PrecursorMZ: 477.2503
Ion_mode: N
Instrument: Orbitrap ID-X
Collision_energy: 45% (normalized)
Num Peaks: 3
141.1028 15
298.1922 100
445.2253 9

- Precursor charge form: [M-H]-
- Candidate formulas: C27H34N4O4 (-0.9 ppm), C22H43ClN4OS2 (+1.9 ppm), C25H33F3N4O2 (+4.2 ppm); 76 CHNOPSFCl formulas within 5 ppm
- Suggest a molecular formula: C27H34N4O4
- Groups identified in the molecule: ester, amide, methoxy, benzene ring, indole, piperidine
- Give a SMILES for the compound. COC(=O)c1c(C)[nH]c(C(=O)N2CCC(CC(=O)NCCc3c[nH]c4ccc(C)cc34)CC2)c1C
